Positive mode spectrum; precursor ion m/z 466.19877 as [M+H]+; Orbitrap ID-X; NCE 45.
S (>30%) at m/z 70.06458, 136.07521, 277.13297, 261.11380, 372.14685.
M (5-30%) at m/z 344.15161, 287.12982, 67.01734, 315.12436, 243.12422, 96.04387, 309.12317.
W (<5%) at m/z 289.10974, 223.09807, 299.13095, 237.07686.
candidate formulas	C26H23N7O2 (+0.4 ppm), C19H29F2N3O8 (-1.7 ppm), C16H29FN7O6P (+3.0 ppm), C13H34Cl2N9O3P (+3.4 ppm); 103 CHNOPSFCl formulas within 5 ppm
formula	C26H23N7O2
precursor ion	C26H24N7O2+
fragments	372.14685 C21H18N5O2+, 344.15161 C20H18N5O+, 261.11380 C16H13N4+, 136.07521 C8H10NO+, 70.06458 C4H8N+
rdbe	19
groups	amide, benzene ring, pyridine, pyrrolidine, imidazole, alkyne
name	Acalabrutinib
smiles	CC#CC(=O)N1CCCC1c1nc(-c2ccc(C(=O)Nc3ccccn3)cc2)c2c(N)nccn12
